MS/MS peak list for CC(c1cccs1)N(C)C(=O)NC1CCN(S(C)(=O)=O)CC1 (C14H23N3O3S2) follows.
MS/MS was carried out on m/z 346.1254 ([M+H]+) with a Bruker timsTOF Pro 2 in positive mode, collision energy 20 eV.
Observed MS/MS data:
111.027 999
113.023 54
162.059 44
179.086 239
205.065 34
236.107 107
262.122 342
346.127 65
